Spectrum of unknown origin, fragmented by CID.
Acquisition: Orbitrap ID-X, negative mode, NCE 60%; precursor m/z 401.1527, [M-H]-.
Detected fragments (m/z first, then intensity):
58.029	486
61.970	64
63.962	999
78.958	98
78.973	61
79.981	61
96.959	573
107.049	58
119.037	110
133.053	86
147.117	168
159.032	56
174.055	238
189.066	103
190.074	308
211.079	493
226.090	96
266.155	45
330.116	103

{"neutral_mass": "402.1613", "fragments": "211.079 C11H15O2S-; 190.074 C10H10N2O2-; 96.959 HO4S-; 63.962 O2S-; 58.029 C2H4NO-", "formula": "C21H26N2O4S", "smiles": "C1CN(C)C(=O)c2cc(NS(=O)(=O)c3c(C)c(C)c(C)c(C)c3C)ccc2O1"}
